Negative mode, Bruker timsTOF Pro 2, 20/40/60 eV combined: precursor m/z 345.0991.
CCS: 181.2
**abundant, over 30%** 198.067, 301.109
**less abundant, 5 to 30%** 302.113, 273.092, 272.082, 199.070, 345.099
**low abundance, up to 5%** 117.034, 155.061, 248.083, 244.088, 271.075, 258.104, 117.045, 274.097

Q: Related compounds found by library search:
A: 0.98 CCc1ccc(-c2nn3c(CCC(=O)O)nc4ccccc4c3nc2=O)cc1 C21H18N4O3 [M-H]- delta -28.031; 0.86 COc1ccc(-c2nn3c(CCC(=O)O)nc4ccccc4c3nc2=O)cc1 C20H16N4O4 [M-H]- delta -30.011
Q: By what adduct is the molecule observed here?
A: [M-H]-
Q: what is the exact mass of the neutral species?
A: 346.1066
Q: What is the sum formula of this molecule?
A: C19H14N4O3
Q: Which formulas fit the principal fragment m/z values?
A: 301.109 C18H13N4O-, 272.082 C17H10N3O-
Q: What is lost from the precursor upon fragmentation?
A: CO2 (carbon dioxide) to 301.109
Q: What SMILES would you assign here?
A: O=C(O)CCc1nc2ccccc2c2nc(=O)c(-c3ccccc3)nn12
